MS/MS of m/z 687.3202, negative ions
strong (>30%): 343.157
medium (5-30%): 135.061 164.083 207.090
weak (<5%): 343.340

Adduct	[2M-H]-
Formula	C18H21FN4O2
Fragments	343.157 C18H20FN4O2-, 164.083 C8H10N3O-, 135.061 C9H8F-
Groups	amide; alcohol; benzene ring; aryl fluoride
Smiles	O=C(CC=Cc1ccc(F)cc1)NCC1CC(c2nnc[nH]2)CC1O
Name	4-(4-fluorophenyl)-N-{[(1S,2S,4R)-2-hydroxy-4-(4H-1,2,4-triazol-3-yl)cyclopentyl]methyl}but-3-enamide
Instrument	Bruker timsTOF Pro 2
Collision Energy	stepped 20/40/60 eV
Ccs	249.7
